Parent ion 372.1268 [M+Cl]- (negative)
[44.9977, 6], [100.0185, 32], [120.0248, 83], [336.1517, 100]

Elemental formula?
C20H20FN3O
Precursor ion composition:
C20H20ClFN3O-
Fragment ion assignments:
120.0248 C7H3FN-; 100.0185 C7H2N-
Give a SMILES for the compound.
N#Cc1ccc(C(=O)Nc2ccc(N3CCCCC3C)cc2)c(F)c1
Q: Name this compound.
4-cyano-2-fluoro-N-[4-(2-methylpiperidin-1-yl)phenyl]benzamide
Instrument:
Orbitrap ID-X
Which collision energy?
NCE 15/20/60 merged
